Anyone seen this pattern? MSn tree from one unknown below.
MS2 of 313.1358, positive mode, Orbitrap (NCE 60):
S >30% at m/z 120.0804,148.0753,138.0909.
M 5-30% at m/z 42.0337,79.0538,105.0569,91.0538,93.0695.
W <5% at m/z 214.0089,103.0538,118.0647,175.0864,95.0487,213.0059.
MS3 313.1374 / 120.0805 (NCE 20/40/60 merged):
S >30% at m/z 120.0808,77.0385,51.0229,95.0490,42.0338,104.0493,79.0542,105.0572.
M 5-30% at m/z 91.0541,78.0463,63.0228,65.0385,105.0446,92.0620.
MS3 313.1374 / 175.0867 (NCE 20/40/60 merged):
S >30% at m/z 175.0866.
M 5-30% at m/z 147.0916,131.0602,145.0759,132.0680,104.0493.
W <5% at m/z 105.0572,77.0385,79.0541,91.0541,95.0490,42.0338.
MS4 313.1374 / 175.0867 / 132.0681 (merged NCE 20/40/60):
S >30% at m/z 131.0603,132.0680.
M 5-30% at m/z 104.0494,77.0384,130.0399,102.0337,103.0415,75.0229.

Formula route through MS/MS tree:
C18H21N2OS+, minus C10H11NOS gives C8H10N+
C18H21N2OS+, minus C8H10S gives C10H11N2O+, minus C2H3O gives C8H8N2+
ADDUCT: [M+H-H2O]+
FORMULA: C18H22N2O2S
SMILES: c1ccc(N(C)C)cc1C(=O)NCC1(O)CCCc2sccc21
